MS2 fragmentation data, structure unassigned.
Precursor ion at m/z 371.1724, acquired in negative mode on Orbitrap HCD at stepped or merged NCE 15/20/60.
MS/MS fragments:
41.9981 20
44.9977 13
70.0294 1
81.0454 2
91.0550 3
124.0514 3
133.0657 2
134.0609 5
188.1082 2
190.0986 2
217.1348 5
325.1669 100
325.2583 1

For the [M+HCOO]- case the neutral comes to 371.1724 - 44.9982 = 326.1742 Da.
Formula: C18H22N4O2, -0.2 ppm, RDBE 10 (one of 17 candidates at 5 ppm).
Going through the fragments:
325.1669 C18H21N4O2-, loss of formic acid from the adduct (CH2O2)
217.1348 C13H17N2O-, loss of C6H6N2O3
134.0609 C8H8NO-, loss of C11H15N3O3
124.0514 C5H6N3O-, loss of C14H17NO3
41.9981 CNO-, loss of C18H23N3O3; cyanate
Compound: Cc1cc(C(=O)N2CCC(NC(=O)c3ccccc3C)CC2)n[nH]1; Formula: C18H22N4O2
